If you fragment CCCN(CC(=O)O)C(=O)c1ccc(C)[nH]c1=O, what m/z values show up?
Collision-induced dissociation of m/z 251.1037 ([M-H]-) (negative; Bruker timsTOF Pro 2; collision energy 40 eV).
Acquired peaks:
strong (>30%): 107.0379 [C6H5NO-] 108.0464 [C6H6NO-] 116.0717 [C5H10NO2-] 135.0329 [C7H5NO2-]
medium (5-30%): 91.0193 [C6H3O-] 122.0620 124.0761 134.0247 [C7H4NO2-] 146.0483 [C8H6N2O-] 162.0437 [C8H6N2O2-] 164.0568 165.0676 [C8H9N2O2-] 166.0852 207.1129 [C11H15N2O2-]
weak (<5%): 123.0334 [C6H5NO2-]
Ion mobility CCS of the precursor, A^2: 156.2
